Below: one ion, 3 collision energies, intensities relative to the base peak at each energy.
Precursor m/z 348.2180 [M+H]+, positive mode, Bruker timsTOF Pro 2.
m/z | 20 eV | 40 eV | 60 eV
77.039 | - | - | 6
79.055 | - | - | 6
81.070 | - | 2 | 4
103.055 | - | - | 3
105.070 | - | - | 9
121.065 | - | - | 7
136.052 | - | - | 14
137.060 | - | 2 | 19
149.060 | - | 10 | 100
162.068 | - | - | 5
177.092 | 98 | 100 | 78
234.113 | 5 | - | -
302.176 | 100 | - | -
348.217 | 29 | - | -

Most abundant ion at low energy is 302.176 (C18H24NO3+); at high energy it is 149.060 (C9H9O2+).
Q: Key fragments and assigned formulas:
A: 302.176 C18H24NO3+, 177.092 C11H13O2+, 149.060 C9H9O2+, 137.060 C8H9O2+, 136.052 C8H8O2+
Q: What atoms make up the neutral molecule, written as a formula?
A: C20H29NO4
Q: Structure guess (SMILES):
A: CCOC1CC(CCNC(=O)C(C)(C)c2ccc3c(c2)OCCO3)C1
